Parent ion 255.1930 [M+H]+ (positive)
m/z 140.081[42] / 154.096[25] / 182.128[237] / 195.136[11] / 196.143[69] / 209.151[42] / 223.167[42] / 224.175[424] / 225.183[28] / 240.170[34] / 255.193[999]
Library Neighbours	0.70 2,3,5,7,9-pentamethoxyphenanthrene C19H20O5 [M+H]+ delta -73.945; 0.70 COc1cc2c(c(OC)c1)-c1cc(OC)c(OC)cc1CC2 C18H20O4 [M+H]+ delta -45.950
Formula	C11H22N6O
Smiles	CCCNc1nc(NCCC)nc(N(C)OC)n1
Instrument	Orbitrap ID-X
Collision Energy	NCE 20
